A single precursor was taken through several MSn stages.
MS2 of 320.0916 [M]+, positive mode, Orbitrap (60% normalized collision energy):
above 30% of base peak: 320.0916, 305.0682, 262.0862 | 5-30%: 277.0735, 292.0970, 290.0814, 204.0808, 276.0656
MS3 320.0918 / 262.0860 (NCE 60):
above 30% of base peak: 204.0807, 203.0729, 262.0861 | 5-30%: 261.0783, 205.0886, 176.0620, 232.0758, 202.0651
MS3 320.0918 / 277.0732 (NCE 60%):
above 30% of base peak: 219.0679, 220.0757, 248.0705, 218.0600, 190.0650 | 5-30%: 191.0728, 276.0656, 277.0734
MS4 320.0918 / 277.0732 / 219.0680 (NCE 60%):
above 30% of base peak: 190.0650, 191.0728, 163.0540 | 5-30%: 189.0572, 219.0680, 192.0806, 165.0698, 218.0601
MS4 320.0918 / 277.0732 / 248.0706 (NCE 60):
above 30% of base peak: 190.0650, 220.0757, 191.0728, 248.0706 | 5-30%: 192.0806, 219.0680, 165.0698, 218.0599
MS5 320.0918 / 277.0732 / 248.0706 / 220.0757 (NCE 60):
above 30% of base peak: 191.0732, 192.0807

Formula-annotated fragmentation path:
C19H14NO4+, minus C2H2O2 gives C17H12NO2+
C19H14NO4+, minus C2H3O gives C17H11NO3+, minus C2H2O2 gives C15H9NO+
C19H14NO4+, minus C2H3O gives C17H11NO3+, minus CHO gives C16H10NO2+, minus CO gives C15H10NO+
What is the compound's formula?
C19H14NO4+
Predicted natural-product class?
Alkaloids; Tyrosine alkaloids
Structure, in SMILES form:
c1c2c(cc3c1OCO3)-c1cc3cc4c(cc3c[n+]1CC2)OCO4
Identify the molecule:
Pseudocoptisine
